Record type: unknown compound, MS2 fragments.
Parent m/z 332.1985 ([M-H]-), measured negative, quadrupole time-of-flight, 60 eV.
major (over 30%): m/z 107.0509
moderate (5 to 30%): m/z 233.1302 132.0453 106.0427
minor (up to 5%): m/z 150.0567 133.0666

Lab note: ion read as [M-H]-, so M = 332.1985 + 1.0073 = 333.2058 Da.
Of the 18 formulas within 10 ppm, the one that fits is C18H27N3O3 (+1.6 ppm, RDBE 7).
Product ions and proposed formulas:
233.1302 C13H17N2O2-, loss of C5H9NO
150.0567 C8H8NO2-, loss of C10H18N2O
132.0453 C8H6NO-, loss of C10H20N2O2
107.0509 C7H7O-, loss of C11H19N3O2
Annotation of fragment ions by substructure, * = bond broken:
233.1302 *N1CCC(NC(=O)c2cccc(C)c2O)CC1
150.0567 *NC(=O)c1cccc(C)c1O
132.0453 *NC(=O)c1cccc(C)c1*
107.0509 *c1cccc(C)c1O
Conclusion: N-tert-butyl-4-(2-hydroxy-3-methylbenzamido)piperidine-1-carboxamide, C18H27N3O3, Cc1cccc(C(=O)NC2CCN(C(=O)NC(C)(C)C)CC2)c1O.
